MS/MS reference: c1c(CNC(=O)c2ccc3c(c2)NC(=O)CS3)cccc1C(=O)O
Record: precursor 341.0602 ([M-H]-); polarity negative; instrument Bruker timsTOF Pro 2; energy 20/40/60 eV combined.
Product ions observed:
130.031   55
131.038   98
132.998   43
134.006   57
136.023   60
164.018   82
263.083   65
264.090   179
267.059   92
269.076   346
297.071   827
341.061   999
Ion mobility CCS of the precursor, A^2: 178.7
